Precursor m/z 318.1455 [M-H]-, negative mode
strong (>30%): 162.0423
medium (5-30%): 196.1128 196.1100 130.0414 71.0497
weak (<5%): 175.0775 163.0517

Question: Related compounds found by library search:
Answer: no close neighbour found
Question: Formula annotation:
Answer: C16H21N3O4
Question: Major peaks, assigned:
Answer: 196.1100 C9H14N3O2-; 162.0423 C8H6N2O2-; 71.0497 C4H7O-
Question: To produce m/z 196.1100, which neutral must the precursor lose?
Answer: C7H6O2
Question: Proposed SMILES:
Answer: CCCC1CN(C(=O)Nc2cc(-c3ccoc3C)on2)CCO1
Question: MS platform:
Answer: Bruker timsTOF Pro 2
Question: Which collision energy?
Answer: 40 eV
Question: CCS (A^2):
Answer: 187.1
